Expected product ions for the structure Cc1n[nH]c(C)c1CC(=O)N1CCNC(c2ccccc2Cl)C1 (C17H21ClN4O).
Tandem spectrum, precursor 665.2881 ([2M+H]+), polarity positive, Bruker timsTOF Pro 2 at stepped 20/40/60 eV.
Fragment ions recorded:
**S, over 30%** 333.1482
**M, 5 to 30%** 109.0765 / 180.1137 / 197.0844
Collision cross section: 268.1
